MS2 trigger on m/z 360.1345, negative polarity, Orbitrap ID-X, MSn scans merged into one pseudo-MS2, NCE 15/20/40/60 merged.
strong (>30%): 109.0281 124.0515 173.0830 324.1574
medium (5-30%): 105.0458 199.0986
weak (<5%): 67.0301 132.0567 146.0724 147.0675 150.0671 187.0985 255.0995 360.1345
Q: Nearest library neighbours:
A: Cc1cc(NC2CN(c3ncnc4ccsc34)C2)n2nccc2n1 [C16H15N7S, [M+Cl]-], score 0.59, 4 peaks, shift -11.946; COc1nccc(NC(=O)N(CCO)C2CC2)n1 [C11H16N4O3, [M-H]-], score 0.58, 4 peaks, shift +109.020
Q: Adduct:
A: [M+Cl]-
Q: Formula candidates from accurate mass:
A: C16H19N7O (0.0 ppm), C12H24FN3O6 (+0.6 ppm), C13H28NO6P (-1.0 ppm), C14H28ClNO5 (-1.5 ppm), C11H19F4N7 (+4.0 ppm); 17 CHNOPSFCl formulas within 5 ppm
Q: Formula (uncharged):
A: C16H19N7O
Q: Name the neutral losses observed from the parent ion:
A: ClH (hydrogen chloride) to 324.1574
Q: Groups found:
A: methoxy; piperazine; pyrimidine
Q: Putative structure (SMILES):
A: COc1cc(N2CCN(c3ncnc4cc(C)[nH]c34)CC2)ncn1
